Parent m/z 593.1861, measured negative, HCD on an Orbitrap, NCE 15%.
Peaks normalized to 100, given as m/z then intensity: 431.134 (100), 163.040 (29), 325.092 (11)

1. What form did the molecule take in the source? [M-H]-
2. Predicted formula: C28H34O14
3. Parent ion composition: C28H33O14-
4. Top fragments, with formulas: 431.134 C22H23O9-; 325.092 C15H17O8-; 163.040 C9H7O3-
5. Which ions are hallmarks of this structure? 163.040 = coumarate
6. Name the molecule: Shancigusin I
7. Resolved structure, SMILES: O=C(C=Cc1ccc(OC2OC(CO)C(O)C(O)C2O)cc1)OCc1ccc(OC2OC(CO)C(O)C(O)C2O)cc1
